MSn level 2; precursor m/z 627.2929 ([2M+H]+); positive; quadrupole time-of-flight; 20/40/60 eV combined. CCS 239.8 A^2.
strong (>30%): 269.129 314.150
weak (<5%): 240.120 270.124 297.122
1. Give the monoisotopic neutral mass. 313.1426
2. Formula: C17H19N3O3
3. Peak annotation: 314.150 C17H20N3O3+; 297.122 C17H17N2O3+; 269.129 C16H17N2O2+
4. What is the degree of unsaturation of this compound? 10
5. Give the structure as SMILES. Cc1ccnc2ccc(C(=O)NC3(C(N)=O)CCOCC3)cc12
